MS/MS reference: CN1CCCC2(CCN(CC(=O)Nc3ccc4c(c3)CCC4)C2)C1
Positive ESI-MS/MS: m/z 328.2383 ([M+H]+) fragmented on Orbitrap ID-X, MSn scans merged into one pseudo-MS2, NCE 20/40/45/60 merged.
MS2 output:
Abundant (>30%)	124.1120 [C8H14N+], 167.1543 [C10H19N2+], 328.2384 [C20H30N3O+]
Less abundant (5-30%)	42.0339 [C2H4N+], 58.0650 [C3H8N+], 80.0494 [C5H6N+], 81.0573 [C5H7N+], 94.0651 [C6H8N+], 96.0807 [C6H10N+], 122.0964 [C8H12N+], 146.0963 [C10H12N+]
Low abundance (<5%)	53.0386 [C4H5+], 55.0542 [C4H7+], 67.0542 [C5H7+], 68.0494 [C4H6N+], 91.0541 [C7H7+], 95.0729 [C6H9N+], 110.0963 [C7H12N+], 115.0541 [C9H7+], 140.1069 [C8H14NO+]
